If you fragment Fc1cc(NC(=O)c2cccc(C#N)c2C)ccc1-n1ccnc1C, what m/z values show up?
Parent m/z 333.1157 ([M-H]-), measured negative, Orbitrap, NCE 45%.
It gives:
Mass;Abundance
41.9981;13
116.0500;100
190.0778;14
196.0508;19
201.0336;4
216.0570;45
333.1151;7
